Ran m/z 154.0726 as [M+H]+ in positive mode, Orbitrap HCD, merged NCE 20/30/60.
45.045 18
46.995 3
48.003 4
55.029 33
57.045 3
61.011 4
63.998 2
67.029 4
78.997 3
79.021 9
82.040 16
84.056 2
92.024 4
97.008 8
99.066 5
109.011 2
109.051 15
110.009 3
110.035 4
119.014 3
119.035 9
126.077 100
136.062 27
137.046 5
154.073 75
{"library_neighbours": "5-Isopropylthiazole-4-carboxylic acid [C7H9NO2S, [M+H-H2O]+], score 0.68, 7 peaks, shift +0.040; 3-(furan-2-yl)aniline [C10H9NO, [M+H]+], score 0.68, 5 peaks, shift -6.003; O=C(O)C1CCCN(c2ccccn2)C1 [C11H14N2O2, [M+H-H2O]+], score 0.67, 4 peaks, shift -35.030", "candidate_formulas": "C5H7N5O (+1.7 ppm)", "formula": "C5H7N5O", "fragments": "137.046 C5H5N4O+, 136.062 C5H6N5+, 126.077 C4H8N5+, 119.035 C5H3N4+, 109.051 C4H5N4+", "rdbe": "5", "class": "Organoheterocyclic compounds > Diazines > Pyrimidines and pyrimidine derivatives", "name": "FAPy-adenine", "smiles": "Nc1ncnc(N)c1NC=O"}
